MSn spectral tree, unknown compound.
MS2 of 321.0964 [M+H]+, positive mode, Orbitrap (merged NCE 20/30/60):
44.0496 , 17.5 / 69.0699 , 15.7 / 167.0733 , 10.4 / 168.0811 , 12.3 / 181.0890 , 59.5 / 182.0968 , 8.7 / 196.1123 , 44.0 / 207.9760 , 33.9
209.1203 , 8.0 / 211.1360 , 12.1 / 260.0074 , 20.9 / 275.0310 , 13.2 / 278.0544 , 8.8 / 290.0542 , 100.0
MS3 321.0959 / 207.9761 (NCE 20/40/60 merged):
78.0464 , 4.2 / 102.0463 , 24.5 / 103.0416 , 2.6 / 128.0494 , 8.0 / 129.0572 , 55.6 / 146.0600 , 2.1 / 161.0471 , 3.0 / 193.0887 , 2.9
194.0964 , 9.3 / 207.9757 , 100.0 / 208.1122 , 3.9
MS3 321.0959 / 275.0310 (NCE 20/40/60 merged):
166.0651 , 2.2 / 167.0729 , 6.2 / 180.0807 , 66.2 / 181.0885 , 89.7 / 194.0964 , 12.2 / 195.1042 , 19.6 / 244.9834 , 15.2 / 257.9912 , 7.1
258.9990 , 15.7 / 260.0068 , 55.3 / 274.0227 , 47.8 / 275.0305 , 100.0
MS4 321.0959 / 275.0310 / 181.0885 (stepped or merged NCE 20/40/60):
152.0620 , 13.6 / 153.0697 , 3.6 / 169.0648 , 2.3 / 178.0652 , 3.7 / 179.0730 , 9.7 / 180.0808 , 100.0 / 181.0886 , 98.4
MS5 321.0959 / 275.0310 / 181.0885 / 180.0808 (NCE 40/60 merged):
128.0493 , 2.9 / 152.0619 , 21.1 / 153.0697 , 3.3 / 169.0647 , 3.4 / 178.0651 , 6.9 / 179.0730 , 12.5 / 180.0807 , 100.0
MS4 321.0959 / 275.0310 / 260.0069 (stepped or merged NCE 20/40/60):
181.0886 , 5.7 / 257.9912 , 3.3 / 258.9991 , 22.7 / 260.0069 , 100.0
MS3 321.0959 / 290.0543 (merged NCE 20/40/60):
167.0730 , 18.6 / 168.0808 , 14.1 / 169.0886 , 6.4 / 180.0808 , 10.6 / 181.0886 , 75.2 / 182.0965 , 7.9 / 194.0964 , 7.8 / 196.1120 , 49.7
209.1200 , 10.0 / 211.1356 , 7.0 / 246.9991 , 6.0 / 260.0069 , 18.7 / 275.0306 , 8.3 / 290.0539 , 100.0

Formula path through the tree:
C16H22BrN2+, minus C7H15N gives C9H7BrN+
C16H22BrN2+, minus C2H8N gives C14H14BrN+, minus CH3Br gives C13H11N+, minus H gives C13H10N+
C16H22BrN2+, minus C2H8N gives C14H14BrN+, minus CH3 gives C13H11BrN+
C16H22BrN2+, minus CH5N gives C15H17BrN+
formula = C16H21BrN2
class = Organoheterocyclic compounds > Indoles and derivatives > Tryptamines and derivatives
smiles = Brc1ccc2c(CCNC)c(C(C)(C)C=C)[nH]c2c1
name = desformylflustrabromine
